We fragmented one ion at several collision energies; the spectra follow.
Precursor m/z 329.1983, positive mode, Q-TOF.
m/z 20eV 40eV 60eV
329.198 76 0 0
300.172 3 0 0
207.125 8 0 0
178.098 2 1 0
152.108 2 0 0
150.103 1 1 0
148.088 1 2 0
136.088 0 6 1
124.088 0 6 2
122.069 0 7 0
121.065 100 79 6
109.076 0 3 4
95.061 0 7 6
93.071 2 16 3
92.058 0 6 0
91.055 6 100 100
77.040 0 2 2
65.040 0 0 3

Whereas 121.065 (C8H9O+) is the most intense fragment under gentle conditions, 91.055 (C7H7+) prevails under harsh ones.
By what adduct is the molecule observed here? [M+H]+
Which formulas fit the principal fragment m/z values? 121.065 C8H9O+, 93.071 C7H9+, 91.055 C7H7+
Formula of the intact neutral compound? C18H24N4O2
Chemical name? (3R,4S)-N-[(2-methoxyphenyl)methyl]-N-methyl-4-(1-methyl-1H-pyrazol-4-yl)pyrrolidine-3-carboxamide
Which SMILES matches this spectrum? COc1ccccc1CN(C)C(=O)C1CNCC1c1cnn(C)c1
